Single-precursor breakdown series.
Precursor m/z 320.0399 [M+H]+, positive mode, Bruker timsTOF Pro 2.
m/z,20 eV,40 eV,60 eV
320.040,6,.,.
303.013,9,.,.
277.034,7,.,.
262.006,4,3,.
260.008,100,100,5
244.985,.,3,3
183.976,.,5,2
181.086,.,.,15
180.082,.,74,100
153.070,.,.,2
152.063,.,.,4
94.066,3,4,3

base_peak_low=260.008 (C13H11BrN+); base_peak_high=180.082 (C13H10N+)
{"fragments": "260.008 C13H11BrN+; 180.082 C13H10N+", "formula": "C14H14BrN3O", "smiles": "NC(=O)NC(Cc1ccccn1)c1ccc(Br)cc1"}
